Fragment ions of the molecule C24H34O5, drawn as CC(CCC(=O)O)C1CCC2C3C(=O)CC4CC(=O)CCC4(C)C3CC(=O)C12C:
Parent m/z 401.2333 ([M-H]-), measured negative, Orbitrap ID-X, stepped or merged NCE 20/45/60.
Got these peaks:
# m/e	int	annotation
69.034	9	C4H5O-
71.050	7	C4H7O-
109.065	10	C7H9O-
121.065	6	C8H9O-
147.081	10	C10H11O-
215.143	16	C15H19O-
249.148	35	C15H21O3-
287.200	7	C19H27O2-
291.159	10	C17H23O4-
313.180	9	C20H25O3-
331.190	28	C20H27O4-
401.232	100	C24H33O5-
